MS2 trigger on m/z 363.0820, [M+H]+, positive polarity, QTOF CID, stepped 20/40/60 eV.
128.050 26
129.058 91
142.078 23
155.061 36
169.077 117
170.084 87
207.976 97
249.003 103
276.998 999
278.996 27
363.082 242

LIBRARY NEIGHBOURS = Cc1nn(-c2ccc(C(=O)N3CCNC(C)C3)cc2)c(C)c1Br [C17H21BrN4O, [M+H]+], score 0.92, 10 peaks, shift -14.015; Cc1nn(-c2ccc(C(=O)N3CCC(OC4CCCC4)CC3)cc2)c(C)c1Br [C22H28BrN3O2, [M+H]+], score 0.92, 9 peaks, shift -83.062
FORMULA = C16H19BrN4O
FRAGMENTS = 276.998 C12H10BrN2O+, 249.003 C11H10BrN2+, 170.084 C11H10N2+, 169.077 C11H9N2+, 129.058 C9H7N+
SMILES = c1(C(=O)N2CCC(N)C2)ccc(-n2nc(C)c(Br)c2C)cc1
